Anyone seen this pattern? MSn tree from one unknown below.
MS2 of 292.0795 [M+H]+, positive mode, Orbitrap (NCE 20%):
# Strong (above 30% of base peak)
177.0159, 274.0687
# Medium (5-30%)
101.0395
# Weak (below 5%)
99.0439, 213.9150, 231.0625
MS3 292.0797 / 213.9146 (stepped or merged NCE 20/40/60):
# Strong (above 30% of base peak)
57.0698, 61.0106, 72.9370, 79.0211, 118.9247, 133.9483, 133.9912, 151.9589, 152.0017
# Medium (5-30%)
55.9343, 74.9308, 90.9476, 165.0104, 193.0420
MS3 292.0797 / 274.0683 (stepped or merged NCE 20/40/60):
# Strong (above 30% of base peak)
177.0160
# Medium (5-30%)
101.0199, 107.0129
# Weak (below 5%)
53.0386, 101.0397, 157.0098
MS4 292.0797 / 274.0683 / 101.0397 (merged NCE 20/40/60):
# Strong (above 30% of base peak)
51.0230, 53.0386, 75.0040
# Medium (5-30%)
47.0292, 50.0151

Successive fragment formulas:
C12H13F3NO4+, minus H2O gives C12H11F3NO3+
FORMULA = C12H12F3NO4
SMILES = Cc1occ(C(F)(F)F)c1C(=O)NCC1(C(=O)O)CC1
